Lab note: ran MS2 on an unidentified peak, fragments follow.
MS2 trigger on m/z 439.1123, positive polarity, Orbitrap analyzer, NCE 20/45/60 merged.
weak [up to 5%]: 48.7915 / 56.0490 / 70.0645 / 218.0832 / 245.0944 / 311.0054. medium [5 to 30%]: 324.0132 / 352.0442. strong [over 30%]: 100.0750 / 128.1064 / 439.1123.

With [M+H]+ as the ion type, we get M = 439.1123 - 1.0073 = 438.1050.
Elemental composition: C22H23BrN4O, -1.1 ppm, RDBE 13.
The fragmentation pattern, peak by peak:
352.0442 C18H15BrN3+, loss of morpholine (C4H9NO)
324.0132 C16H11BrN3+, loss of C6H13NO
128.1064 C7H14NO+, loss of C15H10BrN3
Pieces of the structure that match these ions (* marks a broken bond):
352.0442 *CCCn1c(-c2ccc(Br)cc2)cn2c3ccccc3nc12
324.0132 *Cn1c(-c2ccc(Br)cc2)cn2c3ccccc3nc12
128.1064 *CCCN1CCOCC1
The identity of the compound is Brc1ccc(-c2cn3c4ccccc4nc3n2CCCN2CCOCC2)cc1, formula C22H23BrN4O.
Closely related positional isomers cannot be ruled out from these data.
